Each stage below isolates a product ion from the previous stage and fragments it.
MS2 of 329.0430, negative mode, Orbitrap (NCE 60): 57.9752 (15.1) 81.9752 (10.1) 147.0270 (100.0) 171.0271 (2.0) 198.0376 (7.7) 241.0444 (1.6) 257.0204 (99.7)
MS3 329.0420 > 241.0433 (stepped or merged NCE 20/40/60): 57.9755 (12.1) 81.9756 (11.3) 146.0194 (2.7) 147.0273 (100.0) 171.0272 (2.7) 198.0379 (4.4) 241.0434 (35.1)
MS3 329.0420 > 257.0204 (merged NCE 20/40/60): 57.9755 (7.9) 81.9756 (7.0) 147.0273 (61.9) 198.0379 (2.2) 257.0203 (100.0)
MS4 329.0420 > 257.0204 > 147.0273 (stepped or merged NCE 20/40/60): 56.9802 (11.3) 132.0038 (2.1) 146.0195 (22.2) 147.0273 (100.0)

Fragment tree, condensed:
C16H13N2O2S2- -(C3H4O2)-> C13H9N2S2-
ADDUCT: [M-H]-
FORMULA: C16H14N2O2S2
CLASS: Organoheterocyclic compounds > Thienopyrimidines
SMILES: OC(=O)CCSc1ncnc2scc(-c3ccc(C)cc3)c12
NAME: TTP 22
